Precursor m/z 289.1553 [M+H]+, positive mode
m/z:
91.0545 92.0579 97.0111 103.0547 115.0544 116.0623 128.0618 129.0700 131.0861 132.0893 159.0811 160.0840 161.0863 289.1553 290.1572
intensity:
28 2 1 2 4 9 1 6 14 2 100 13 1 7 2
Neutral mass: 288.1474. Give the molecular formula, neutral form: C16H20N2O3. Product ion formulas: 159.0811 C11H11O+, 131.0861 C10H11+, 91.0545 C7H7+. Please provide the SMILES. C(=O)(c1ccc2c(c1)CCCC2)N1CCOC(C(N)=O)C1. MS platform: Bruker timsTOF Pro 2. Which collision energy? 20/40/60 eV combined. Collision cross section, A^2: 168.4.
